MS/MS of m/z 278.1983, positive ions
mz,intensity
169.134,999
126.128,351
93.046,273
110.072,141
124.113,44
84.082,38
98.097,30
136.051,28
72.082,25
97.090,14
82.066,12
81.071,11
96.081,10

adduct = [M+H]+
formula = C14H23N5O
precursor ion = C14H24N5O+
fragments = 169.134 C9H17N2O+, 126.128 C8H16N+, 93.046 C5H5N2+
smiles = CCN1CCC(CNC(=O)NCc2cnccn2)CC1
instrument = Bruker timsTOF Pro 2
collision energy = 40 eV
ccs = 165.7
